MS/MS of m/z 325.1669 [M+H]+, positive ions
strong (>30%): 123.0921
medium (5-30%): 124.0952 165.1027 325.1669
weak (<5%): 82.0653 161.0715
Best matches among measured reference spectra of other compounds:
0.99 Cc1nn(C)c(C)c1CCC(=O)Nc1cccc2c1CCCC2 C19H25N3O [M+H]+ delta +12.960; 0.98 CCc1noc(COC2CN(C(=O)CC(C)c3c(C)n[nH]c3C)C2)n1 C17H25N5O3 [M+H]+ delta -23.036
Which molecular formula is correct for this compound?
C18H20N4O2
Report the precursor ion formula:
C18H21N4O2+
2D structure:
Cc1n[nH]c(C)c1C(C)Cc1nc(-c2ccc3c(c2)CCO3)no1
Exam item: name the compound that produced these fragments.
3-(2,3-dihydro-1-benzofuran-5-yl)-5-[2-(3,5-dimethyl-1H-pyrazol-4-yl)propyl]-1,2,4-oxadiazole
Instrument:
Bruker timsTOF Pro 2
Collision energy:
20/40/60 eV combined
Collision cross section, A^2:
184.0
